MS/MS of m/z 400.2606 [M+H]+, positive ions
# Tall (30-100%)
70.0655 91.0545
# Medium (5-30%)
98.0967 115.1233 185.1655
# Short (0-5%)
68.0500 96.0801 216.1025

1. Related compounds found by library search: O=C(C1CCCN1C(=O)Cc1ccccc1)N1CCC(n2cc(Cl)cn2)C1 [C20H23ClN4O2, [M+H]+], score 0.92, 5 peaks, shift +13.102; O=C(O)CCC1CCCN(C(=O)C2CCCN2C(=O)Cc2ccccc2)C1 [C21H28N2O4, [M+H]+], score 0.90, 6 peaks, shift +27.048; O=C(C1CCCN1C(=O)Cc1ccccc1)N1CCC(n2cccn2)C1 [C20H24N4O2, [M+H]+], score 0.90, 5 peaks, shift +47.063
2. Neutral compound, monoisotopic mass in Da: 399.2522
3. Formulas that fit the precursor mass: C20H40ClF2NS (-1.2 ppm), C23H33N3O3 (+2.8 ppm), C20H37ClF3NO (+4.4 ppm), C18H31F2N7O (-6.2 ppm), C15H32F3N7O2 (-9.1 ppm); 44 CHNOPSFCl formulas within 10 ppm
4. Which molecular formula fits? C23H33N3O3
5. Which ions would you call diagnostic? 91.0545 = benzyl/tropylium; 70.0655 = pyrrolinium (proline/pyrrolidine immonium)
6. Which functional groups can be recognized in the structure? amide, benzene ring, piperidine, pyrrolidine
7. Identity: N-({1-[1-(2-phenylacetyl)pyrrolidine-2-carbonyl]piperidin-3-yl}methyl)butanamide
8. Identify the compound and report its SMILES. CCCC(=O)NCC1CCCN(C(=O)C2CCCN2C(=O)Cc2ccccc2)C1
9. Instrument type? Bruker timsTOF Pro 2
10. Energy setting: 60 eV
11. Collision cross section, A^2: 193.3
